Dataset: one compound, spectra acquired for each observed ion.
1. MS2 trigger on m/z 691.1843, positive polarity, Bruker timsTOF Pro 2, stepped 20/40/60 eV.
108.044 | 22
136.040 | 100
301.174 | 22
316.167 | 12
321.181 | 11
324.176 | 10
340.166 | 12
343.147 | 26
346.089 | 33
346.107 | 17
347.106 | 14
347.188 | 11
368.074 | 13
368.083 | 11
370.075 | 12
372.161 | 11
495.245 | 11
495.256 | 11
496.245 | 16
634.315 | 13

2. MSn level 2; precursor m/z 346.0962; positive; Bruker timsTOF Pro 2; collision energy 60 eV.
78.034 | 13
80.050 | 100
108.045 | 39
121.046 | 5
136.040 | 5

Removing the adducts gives 345.0885 from 691.1843 as [2M+H]+; 345.0889 from 346.0962 as [M+H]+.
Formula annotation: C17H16ClN3O3. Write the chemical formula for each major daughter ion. from the [2M+H]+ precursor, 136.040 C7H6NO2+, 108.044 C6H6NO+. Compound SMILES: O=C(Cn1ccccc1=O)NC1CCN(c2cccc(Cl)c2)C1=O. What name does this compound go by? N-[1-(3-chlorophenyl)-2-oxopyrrolidin-3-yl]-2-(2-oxo-1,2-dihydropyridin-1-yl)acetamide.
